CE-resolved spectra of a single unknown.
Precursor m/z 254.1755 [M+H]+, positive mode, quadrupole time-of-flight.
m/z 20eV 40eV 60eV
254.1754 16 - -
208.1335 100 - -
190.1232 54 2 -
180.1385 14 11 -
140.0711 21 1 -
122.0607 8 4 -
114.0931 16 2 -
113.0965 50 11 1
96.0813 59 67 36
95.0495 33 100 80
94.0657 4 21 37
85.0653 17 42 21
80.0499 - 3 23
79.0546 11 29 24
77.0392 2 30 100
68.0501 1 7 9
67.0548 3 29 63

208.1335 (C12H18NO2+) rules the low-energy spectrum, and 77.0392 (C6H5+) rules the high-energy one.
FORMULA	C14H23NO3
SMILES	CCOC1(C(=O)N2CC(O)C3(CC3)C2)CCCC1
